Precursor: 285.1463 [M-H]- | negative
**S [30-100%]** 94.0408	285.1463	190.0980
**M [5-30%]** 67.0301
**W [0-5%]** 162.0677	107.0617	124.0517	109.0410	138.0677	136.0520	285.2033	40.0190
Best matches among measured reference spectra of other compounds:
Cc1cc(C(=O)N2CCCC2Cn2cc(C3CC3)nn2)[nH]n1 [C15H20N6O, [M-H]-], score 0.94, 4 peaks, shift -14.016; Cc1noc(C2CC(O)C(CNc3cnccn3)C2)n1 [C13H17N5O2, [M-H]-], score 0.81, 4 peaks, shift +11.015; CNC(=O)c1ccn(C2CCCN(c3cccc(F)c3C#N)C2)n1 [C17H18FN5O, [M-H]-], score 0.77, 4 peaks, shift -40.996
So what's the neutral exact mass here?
286.1542
Formulas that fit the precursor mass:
C10H23FN2O6 (-1.5 ppm), C14H18N6O (-2.2 ppm), C16H21F3O (-3.1 ppm), C16H27ClS (+4.8 ppm); 9 CHNOPSFCl formulas within 5 ppm
Formula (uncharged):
C14H18N6O
Groups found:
piperidine; pyrimidine
Identify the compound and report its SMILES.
Cc1cc(=O)[nH]c(N2CCCC(Nc3cnccn3)C2)n1
Instrument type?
Orbitrap ID-X
CE:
merged NCE 20/30/60
